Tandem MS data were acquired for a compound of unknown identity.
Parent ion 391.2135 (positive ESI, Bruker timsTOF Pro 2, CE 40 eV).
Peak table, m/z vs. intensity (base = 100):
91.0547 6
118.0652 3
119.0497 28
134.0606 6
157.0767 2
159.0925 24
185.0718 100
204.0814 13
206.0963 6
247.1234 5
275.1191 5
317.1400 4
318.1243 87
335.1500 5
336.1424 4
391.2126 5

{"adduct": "[M+H]+", "formula": "C23H26N4O2", "smiles": "CCC(C)NC(=O)c1cccc(CNC(=O)c2cnc(C)n2-c2ccccc2)c1"}
